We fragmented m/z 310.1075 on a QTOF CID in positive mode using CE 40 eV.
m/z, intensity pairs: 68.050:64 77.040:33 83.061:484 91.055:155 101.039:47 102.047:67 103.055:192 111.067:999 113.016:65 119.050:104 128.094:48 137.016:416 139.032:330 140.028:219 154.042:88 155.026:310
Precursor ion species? [M+H]+. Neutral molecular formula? C13H16ClN5O2. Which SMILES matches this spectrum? CC(C)(NC(=O)C(O)Cc1ccccc1Cl)c1nnn[nH]1.
